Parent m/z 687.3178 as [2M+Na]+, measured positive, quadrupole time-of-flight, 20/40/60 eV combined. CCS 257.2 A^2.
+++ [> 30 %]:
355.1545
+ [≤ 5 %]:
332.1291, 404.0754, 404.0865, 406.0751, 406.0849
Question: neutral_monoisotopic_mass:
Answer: 332.1649
Question: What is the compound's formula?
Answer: C17H21FN4O2
Question: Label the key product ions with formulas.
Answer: 355.1545 C17H21FN4NaO2+
